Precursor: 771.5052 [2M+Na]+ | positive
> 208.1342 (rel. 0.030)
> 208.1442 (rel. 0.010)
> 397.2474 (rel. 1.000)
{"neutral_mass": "374.2569", "formula": "C22H34N2O3", "name": "N-[2-methyl-2-(3-methylphenyl)propyl]-4-[(oxolan-2-yl)methoxy]piperidine-1-carboxamide", "smiles": "Cc1cccc(C(C)(C)CNC(=O)N2CCC(OCC3CCCO3)CC2)c1", "instrument": "Bruker timsTOF Pro 2", "collision_energy": "60 eV", "ccs": "280.7"}
